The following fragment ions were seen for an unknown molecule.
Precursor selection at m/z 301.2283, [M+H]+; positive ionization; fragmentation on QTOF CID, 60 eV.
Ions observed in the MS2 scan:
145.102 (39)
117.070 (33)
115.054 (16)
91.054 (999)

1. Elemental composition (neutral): C19H28N2O
2. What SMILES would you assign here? CC1(C)CN(C(=O)C2(c3ccccc3)CCCC2)CCC1N
3. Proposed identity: 3,3-dimethyl-1-(1-phenylcyclopentanecarbonyl)piperidin-4-amine
